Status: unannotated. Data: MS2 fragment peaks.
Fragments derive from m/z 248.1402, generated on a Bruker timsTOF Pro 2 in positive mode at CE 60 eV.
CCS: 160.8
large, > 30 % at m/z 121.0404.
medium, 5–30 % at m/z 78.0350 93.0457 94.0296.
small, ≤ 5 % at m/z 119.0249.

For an [M+H]+ ion, the uncharged species has mass 248.1402 - 1.0073 = 247.1329 Da.
6 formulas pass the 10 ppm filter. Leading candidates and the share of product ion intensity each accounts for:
C10H18FN3O3 -1.2 ppm, 100%
C11H22NO3P -3.3 ppm, 84%
C13H17N3O2 +3.4 ppm, 100%
C8H18ClN7 +6.9 ppm, 89%
Tie-break: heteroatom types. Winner C13H17N3O2 (+3.4 ppm, RDBE 7); runner-up C10H18FN3O3 needs more element kinds.
Interpreting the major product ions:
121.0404 C6H5N2O+, loss of C7H13NO
94.0296 C5H4NO+, loss of C8H14N2O
93.0457 C5H5N2+, loss of C8H13NO2
78.0350 C5H4N+, loss of C8H14N2O2
Likely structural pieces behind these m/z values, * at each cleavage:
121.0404 *C(=O)Nc1cccnc1
93.0457 *Nc1cccnc1
78.0350 *c1cccnc1
Best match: O=C(Nc1cccnc1)N1CCOCC2(CC2)C1 [C13H17N3O2]
